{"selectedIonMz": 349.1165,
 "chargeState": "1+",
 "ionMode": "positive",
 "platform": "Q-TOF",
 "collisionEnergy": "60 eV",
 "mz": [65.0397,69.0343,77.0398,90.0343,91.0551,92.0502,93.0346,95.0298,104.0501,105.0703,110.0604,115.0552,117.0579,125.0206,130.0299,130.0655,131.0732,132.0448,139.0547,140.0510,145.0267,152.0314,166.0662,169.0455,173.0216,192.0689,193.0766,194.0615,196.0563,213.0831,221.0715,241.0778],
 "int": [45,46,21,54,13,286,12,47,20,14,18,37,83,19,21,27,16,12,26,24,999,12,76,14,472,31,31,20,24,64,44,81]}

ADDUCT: [M+H]+
FORMULA: C18H15F3N2O2
SMILES: O=C(Nc1cccc(NC(=O)C2CC2)c1)c1ccccc1C(F)(F)F
